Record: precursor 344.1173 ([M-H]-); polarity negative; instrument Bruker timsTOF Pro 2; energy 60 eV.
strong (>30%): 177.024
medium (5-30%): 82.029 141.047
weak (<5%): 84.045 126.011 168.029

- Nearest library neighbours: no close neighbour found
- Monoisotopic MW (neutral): 345.1244
- Molecular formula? C18H20ClN3O2
- Can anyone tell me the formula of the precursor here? C18H19ClN3O2-
- Groups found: amide; lactam; benzene ring; pyridine; aryl chloride
- Elucidated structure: CC(C)C(C(=O)Nc1ccc2c(Cl)cccc2n1)N1CCCC1=O
